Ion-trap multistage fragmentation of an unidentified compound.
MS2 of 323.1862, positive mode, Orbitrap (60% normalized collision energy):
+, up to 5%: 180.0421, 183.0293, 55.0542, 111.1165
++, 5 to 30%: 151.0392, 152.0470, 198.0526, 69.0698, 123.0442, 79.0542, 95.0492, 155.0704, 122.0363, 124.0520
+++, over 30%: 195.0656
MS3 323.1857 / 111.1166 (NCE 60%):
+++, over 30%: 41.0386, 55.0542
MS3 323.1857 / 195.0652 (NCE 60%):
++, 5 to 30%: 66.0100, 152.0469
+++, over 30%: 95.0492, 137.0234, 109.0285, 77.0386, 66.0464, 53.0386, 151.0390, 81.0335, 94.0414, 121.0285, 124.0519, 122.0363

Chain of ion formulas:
C18H27O5+, minus C10H12O5 gives C8H15+
C18H27O5+, minus C8H16O gives C10H11O4+
- Precursor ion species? [M+H]+
- What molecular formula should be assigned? C18H26O5
- Top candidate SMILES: COc1cc(OC)c(C(=O)OC2CC(C)CC(C)C2)cc1OC
